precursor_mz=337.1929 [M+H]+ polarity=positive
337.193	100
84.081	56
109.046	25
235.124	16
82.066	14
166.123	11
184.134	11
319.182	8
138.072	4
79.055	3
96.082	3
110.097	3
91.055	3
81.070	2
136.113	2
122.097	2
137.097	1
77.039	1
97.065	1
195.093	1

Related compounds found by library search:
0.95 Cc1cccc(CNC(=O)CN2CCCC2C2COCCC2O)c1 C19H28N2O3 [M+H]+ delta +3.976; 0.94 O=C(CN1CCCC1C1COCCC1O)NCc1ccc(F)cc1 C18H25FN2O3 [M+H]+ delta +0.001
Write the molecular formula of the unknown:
C18H25FN2O3
Can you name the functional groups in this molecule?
amide; alcohol; tertiary amine; benzene ring; pyrrolidine; aryl fluoride
Top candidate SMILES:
O=C(CN1CCCC1C1COCCC1O)NCc1ccccc1F
Which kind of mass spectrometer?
Bruker timsTOF Pro 2
CE:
20/40/60 eV combined
CCS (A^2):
179.8
